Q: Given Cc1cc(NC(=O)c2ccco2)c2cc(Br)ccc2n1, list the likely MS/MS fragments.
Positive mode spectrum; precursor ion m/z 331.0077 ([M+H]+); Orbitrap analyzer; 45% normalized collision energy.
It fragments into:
94.0286, 5 "C5H4NO+"; 95.0126, 42 "C5H3O2+"; 159.0677, 13; 237.0023, 2 "C10H10BrN2+"; 237.9861, 100; 262.9814, 2 "C11H8BrN2O+"; 331.0075, 3 "C15H12BrN2O2+"
